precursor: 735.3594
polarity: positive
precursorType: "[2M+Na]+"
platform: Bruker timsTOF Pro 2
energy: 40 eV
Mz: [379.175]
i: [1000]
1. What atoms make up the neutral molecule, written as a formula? C19H24N4O3
2. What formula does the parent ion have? C38H48N8NaO6+
